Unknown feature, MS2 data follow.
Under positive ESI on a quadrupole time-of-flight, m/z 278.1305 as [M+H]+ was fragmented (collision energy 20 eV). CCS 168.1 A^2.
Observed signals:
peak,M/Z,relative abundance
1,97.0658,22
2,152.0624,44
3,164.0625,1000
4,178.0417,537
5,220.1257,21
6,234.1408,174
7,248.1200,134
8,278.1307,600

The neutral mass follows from [M+H]+ as 278.1305 - 1.0073 = 277.1232 Da.
Taking C14H16FN3O2 from the 17 candidates at 10 ppm (+2.1 ppm error, RDBE 8).
Interpretation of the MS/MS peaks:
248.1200 C13H15FN3O+, loss of formaldehyde (CH2O)
234.1408 C13H17FN3+, loss of CO2
178.0417 C8H5FN3O+, loss of C6H12O
164.0625 C8H7FN3+, loss of C6H10O2
152.0624 C7H7FN3+, loss of C7H10O2
Explained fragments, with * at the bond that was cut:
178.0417 *C(=O)Nc1nc2ccc(F)cc2[nH]1
152.0624 *Nc1nc2ccc(F)cc2[nH]1
Record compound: N-(6-fluoro-1H-1,3-benzodiazol-2-yl)-3-(propan-2-yl)oxetane-3-carboxamide [C14H16FN3O2] C1OCC1(C(=O)Nc1nc2ccc(F)cc2[nH]1)C(C)C
